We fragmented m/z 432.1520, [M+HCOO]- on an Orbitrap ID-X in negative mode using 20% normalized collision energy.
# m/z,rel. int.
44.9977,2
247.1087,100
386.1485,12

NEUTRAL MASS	387.1543
FORMULA	C18H21N5O5
SMILES	Cc1noc(CNC(=O)N2CCC(C(=O)Nc3ccc4c(c3)OCO4)CC2)n1
